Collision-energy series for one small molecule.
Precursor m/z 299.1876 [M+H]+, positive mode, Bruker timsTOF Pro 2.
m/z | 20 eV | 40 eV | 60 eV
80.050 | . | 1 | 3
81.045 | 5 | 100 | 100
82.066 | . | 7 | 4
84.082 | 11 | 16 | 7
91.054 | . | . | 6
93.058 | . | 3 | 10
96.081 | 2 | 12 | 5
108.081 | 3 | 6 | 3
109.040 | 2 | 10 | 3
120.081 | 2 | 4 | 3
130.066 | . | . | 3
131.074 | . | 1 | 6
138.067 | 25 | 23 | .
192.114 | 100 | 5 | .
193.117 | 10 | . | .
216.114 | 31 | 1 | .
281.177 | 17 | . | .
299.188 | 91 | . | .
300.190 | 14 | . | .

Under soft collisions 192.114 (C10H14N3O+) leads; under hard collisions 81.045 (C4H5N2+) leads.
Fragments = 281.177 C17H21N4+, 192.114 C10H14N3O+, 138.067 C6H8N3O+, 96.081 C6H10N+, 93.058 C6H7N+, 84.082 C5H10N+, 81.045 C4H5N2+
Formula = C17H22N4O
Smiles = Cc1cccc(NC2CCN(C(=O)Cn3cccn3)CC2)c1
Name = 1-{4-[(3-methylphenyl)amino]piperidin-1-yl}-2-(1H-pyrazol-1-yl)ethan-1-one
